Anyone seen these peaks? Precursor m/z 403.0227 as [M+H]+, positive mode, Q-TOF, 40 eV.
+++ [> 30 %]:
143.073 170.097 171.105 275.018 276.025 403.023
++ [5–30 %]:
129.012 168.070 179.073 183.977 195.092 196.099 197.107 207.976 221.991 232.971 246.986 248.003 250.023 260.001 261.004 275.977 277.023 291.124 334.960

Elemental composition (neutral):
C17H15BrN4OS
Write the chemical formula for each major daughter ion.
276.025 C15H6N3OS+; 171.105 C12H13N+; 170.097 C12H12N+
Any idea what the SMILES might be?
C1CCCC2c3cc(Br)ccc3N(c3nn4c(=O)ccnc4s3)C12
